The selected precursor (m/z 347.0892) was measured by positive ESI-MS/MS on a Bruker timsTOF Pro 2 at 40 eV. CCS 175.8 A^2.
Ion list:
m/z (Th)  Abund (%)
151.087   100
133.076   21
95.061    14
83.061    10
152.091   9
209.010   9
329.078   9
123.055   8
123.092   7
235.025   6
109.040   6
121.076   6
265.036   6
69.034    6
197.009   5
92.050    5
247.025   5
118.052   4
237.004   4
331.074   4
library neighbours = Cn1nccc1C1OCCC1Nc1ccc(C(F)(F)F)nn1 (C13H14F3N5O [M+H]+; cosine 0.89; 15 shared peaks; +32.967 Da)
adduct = [M+H]+
formula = C14H14ClF3N4O
neutral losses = H2O (water) to 329.078
smiles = Cn1nccc1C1OCCC1Nc1ncc(C(F)(F)F)cc1Cl
name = 3-chloro-N-[(2S,3S)-2-(1-methyl-1H-pyrazol-5-yl)oxolan-3-yl]-5-(trifluoromethyl)pyridin-2-amine
